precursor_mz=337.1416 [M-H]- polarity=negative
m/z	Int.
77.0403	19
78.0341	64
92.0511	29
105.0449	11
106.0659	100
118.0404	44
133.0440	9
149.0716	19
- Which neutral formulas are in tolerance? C13H23FN2O7 (-0.2 ppm), C17H18N6O2 (-0.7 ppm), C11H20F2N6O4 (-7.5 ppm), C13H23F5O4 (-8.2 ppm); 51 CHNOPSFCl formulas within 10 ppm
- Elemental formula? C17H18N6O2
- Major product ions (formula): 118.0404 C6H4N3-; 92.0511 C6H6N-; 78.0341 C5H4N-
- Translate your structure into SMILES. O=C(CCNC(=O)Cn1nnc2ccccc21)NCc1cccnc1
- Instrument: Bruker timsTOF Pro 2
- Energy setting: 60 eV
- CCS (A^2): 188.8
